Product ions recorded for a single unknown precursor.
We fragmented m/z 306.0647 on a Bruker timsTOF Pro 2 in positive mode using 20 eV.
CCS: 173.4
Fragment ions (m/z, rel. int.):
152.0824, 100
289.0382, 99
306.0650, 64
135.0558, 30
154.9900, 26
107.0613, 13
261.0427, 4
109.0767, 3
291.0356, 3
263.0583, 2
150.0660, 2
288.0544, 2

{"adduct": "[M+H]+", "neutral_mass": "305.0567", "precursor_ion": "C14H13ClN3O3+", "fragments": "289.0382 C14H10ClN2O3+, 152.0824 C7H10N3O+, 135.0558 C7H7N2O+", "neutral_losses": "H3N (ammonia) to 289.0382", "formula": "C14H12ClN3O3", "rdbe": "10", "groups": "amide, phenol, urea, benzene ring, aryl chloride", "smiles": "NC(=O)Nc1ccc(NC(=O)c2c(O)cccc2Cl)cc1"}
